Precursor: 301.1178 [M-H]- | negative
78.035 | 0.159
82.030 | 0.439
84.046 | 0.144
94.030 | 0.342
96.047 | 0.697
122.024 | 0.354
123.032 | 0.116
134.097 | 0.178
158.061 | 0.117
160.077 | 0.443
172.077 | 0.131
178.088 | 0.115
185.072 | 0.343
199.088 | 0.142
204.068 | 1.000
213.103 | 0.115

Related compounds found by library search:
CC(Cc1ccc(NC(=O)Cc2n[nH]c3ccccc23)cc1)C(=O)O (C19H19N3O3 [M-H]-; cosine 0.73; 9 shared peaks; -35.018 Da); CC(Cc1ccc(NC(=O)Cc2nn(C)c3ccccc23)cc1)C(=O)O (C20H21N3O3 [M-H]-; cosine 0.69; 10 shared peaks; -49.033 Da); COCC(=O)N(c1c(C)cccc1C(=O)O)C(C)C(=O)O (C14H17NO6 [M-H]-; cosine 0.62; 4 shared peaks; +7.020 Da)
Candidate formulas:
C14H17F3N2O2 (+2.9 ppm), C8H22N4O6S (-3.1 ppm), C12H14N8O2 (+3.7 ppm), C16H18N2O4 (-5.2 ppm), C13H19FN2O5 (-9.0 ppm); 38 CHNOPSFCl formulas within 10 ppm
Which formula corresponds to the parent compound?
C16H18N2O4
Q: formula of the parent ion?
C16H17N2O4-
Substructure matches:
carboxylic acid, amide, benzene ring
Enter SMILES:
Cc1cc(CC(=O)Nc2ccc(CC(C)C(=O)O)cc2)no1
Instrument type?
Bruker timsTOF Pro 2
CE:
40 eV
Collision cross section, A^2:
165.7
